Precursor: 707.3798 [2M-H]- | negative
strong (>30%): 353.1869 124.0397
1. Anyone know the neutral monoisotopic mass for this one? 354.1943
2. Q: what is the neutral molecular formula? C21H26N2O3
3. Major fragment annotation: 353.1869 C21H25N2O3-; 124.0397 C6H6NO2-
4. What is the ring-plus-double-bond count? 10
5. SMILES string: Cc1ccc(C2CCCCN2C(=O)CCn2c(C)cc(O)cc2=O)cc1
6. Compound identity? 4-hydroxy-6-methyl-1-{3-[2-(4-methylphenyl)piperidin-1-yl]-3-oxopropyl}-1,2-dihydropyridin-2-one
7. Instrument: Bruker timsTOF Pro 2
8. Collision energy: 40 eV
9. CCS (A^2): 261.7
